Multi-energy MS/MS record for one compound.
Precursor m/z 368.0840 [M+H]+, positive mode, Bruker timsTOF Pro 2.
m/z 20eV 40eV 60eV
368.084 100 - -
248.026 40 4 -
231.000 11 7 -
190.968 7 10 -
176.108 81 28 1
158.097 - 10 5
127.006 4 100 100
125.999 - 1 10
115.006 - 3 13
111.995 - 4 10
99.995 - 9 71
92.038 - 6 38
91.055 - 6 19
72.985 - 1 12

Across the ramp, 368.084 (C16H19ClN3O3S+) is the base peak at the low end and 127.006 (C5H4ClN2+) at the high end.
{"fragments": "176.108 C11H14NO+; 127.006 C5H4ClN2+; 92.038 C5H4N2+; 91.055 C7H7+", "formula": "C16H18ClN3O3S", "smiles": "CC1CN(S(=O)(=O)c2cc(Cl)cnc2N)C(c2ccccc2)CO1"}
